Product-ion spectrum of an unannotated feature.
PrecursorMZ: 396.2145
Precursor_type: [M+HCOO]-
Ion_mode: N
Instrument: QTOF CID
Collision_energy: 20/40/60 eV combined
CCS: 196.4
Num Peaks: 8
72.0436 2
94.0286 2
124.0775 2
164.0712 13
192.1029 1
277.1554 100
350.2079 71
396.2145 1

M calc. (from [M+HCOO]-): 396.2145 - 44.9982 = 351.2163 Da
Mass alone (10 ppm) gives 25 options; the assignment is C18H29N3O4, error +1.4 ppm, RDBE 6.
Annotated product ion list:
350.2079 C18H28N3O4-, loss of formic acid from the adduct (CH2O2)
277.1554 C15H21N2O3-, loss of C4H9NO3
164.0712 C9H10NO2-, loss of C10H20N2O4
Substructure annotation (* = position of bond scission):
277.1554 *C1(O)CCCN(C(=O)CCc2ncc(C(C)(C)C)o2)C1
What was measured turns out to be CNC(=O)CC1(O)CCCN(C(=O)CCc2ncc(C(C)(C)C)o2)C1, i.e. C18H29N3O4.
